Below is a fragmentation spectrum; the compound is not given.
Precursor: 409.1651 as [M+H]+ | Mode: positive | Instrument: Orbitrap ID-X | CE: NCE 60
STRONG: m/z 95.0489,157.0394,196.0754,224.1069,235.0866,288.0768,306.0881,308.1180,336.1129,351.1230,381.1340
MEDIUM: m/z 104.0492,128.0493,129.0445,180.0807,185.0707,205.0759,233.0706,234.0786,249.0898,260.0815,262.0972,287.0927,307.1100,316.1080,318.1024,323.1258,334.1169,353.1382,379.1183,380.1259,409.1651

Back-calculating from [M+H]+, 409.1651 - 1.0073 yields a neutral mass of 408.1578 Da.
How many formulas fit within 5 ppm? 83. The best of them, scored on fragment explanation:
C15H18F2N10O2 -1.0 ppm, 94%
C18H17FN10O +1.8 ppm, 92%
C25H20N4O2 -2.0 ppm, 94%
Parsimony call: C25H20N4O2 (-2.0 ppm, RDBE 18) beats C15H18F2N10O2, which covers the fragments equally but needs more heteroatom kinds.
Working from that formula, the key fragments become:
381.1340 C23H17N4O2+, loss of ethylene (C2H4)
380.1259 C23H16N4O2+, loss of C2H5
379.1183 C23H15N4O2+, loss of C2H6
351.1230 C22H15N4O+, loss of C3H6O
316.1080 C19H14N3O2+, loss of C6H7N
288.0768 C17H10N3O2+, loss of C8H11N
95.0489 C6H7O+, loss of C19H14N4O
For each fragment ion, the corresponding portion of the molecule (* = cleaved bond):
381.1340 *Oc1ccc(-n2nc3c(=O)[nH]nc(-c4ccccc4)c3c2-c2ccccc2)cc1
380.1259 *Oc1ccc(-n2nc3c(=O)[nH]nc(-c4ccccc4)c3c2-c2ccccc2)cc1
379.1183 *Oc1ccc(-n2nc3c(=O)[nH]nc(-c4ccccc4)c3c2-c2ccccc2)cc1
95.0489 *Oc1ccc(*)cc1
The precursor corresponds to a C25H20N4O2 species with structure CCOc1ccc(-n2nc3c(=O)[nH]nc(-c4ccccc4)c3c2-c2ccccc2)cc1.
